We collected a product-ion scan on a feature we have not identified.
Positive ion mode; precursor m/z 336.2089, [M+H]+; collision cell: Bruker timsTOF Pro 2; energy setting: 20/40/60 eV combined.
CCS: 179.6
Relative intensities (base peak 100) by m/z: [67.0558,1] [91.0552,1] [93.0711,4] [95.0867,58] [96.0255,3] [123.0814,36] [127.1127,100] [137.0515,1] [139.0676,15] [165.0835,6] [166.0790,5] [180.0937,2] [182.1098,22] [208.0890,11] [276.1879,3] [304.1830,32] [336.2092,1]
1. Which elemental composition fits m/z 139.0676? C7H8FN2+
2. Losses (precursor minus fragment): CH4O (methanol) to 304.1830
3. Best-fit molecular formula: C18H26FN3O2
4. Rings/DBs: 7
5. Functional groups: amide, methoxy, pyridine, piperazine, aryl fluoride
6. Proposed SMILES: COC1(C(=O)N2CCN(c3cccc(F)n3)CC2)CCCCCC1
